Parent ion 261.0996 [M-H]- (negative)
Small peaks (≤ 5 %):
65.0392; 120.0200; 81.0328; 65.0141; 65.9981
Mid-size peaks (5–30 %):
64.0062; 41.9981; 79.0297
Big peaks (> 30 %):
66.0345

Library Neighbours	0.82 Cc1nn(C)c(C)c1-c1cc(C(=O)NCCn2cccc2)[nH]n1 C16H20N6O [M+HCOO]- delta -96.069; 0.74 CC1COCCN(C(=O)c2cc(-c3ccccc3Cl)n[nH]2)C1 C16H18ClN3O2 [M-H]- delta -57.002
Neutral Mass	262.1066
Formula	C12H14N4O3
Fragments	79.0297 C4H3N2-, 66.0345 C4H4N-, 41.9981 CNO-
Diagnostic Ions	41.9981 = cyanate
Smiles	CC(NC(=O)c1cnn(C)c1-n1cccc1)C(=O)O
Name	(2R)-2-{[1-methyl-5-(1H-pyrrol-1-yl)-1H-pyrazol-4-yl]formamido}propanoic acid
Instrument	Orbitrap ID-X
Collision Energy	60% (normalized)
